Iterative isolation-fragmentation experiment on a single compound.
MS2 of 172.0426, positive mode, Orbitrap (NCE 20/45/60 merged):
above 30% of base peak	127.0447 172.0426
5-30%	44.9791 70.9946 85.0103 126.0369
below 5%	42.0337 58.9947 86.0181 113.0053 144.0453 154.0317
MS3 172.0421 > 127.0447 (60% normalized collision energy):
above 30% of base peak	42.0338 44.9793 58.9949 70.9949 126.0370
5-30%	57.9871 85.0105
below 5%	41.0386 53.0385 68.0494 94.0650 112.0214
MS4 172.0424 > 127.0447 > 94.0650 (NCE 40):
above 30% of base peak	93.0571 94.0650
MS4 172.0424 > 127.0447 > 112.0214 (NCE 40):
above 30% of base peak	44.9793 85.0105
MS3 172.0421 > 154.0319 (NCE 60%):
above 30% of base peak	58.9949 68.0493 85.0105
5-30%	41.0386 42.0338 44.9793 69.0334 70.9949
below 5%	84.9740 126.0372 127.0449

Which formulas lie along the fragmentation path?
C7H10NO2S+ -(CHO2)-> C6H9NS+ -(HS)-> C6H8N+
C7H10NO2S+ -(CHO2)-> C6H9NS+ -(CH3)-> C5H6NS+
C7H10NO2S+ -(H2O)-> C7H8NOS+
adduct	[M+H]+
formula	C7H9NO2S
smiles	Cc1nc(C)c(CC(=O)O)s1
